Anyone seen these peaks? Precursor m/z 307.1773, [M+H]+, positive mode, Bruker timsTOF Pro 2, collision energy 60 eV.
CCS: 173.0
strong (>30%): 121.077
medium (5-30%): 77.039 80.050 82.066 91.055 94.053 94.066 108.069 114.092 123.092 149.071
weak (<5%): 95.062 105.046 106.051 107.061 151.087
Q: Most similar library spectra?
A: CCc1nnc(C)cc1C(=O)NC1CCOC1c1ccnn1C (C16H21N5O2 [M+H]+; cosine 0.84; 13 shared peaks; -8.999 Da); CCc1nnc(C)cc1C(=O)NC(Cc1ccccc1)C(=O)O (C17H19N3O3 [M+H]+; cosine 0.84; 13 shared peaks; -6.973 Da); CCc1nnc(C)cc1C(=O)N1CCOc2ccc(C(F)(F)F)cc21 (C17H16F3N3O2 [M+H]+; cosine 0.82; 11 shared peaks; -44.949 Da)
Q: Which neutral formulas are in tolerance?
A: C12H23FN4O4 (-1.0 ppm), C15H22N4O3 (+2.7 ppm), C9H23N8O2P (+6.1 ppm), C14H26O7 (+7.1 ppm); 16 CHNOPSFCl formulas within 10 ppm
Q: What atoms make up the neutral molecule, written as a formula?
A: C15H22N4O3
Q: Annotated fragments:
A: 149.071 C8H9N2O+; 123.092 C7H11N2+; 121.077 C7H9N2+; 114.092 C6H12NO+; 108.069 C6H8N2+; 94.053 C5H6N2+; 82.066 C5H8N+; 80.050 C5H6N+
Q: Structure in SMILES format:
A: CCc1nnc(C)cc1C(=O)N1CCCC1(COC)C(N)=O
